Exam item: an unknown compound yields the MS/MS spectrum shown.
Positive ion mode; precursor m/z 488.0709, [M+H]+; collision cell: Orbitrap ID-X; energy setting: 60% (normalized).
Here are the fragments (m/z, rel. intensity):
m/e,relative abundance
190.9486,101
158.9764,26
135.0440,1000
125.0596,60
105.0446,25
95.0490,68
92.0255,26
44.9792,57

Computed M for [M+H]+: 488.0709 - 1.0073 = 487.0636
Of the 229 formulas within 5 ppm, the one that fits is C22H19Cl2N5O2S (-0.1 ppm, RDBE 15).
Observed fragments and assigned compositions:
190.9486 C7H5Cl2S+, loss of C15H15N5O2
135.0440 C8H7O2+, loss of C14H13Cl2N5S; methylenedioxybenzyl or methoxybenzoyl
95.0490 C6H7O+, loss of C16H13Cl2N5OS
44.9792 CHS+, loss of C21H19Cl2N5O2
Hence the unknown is COc1ccc(C(=O)NCCc2nnc3ccc(SCc4ccc(Cl)cc4Cl)nn23)cc1, corresponding to C22H19Cl2N5O2S.
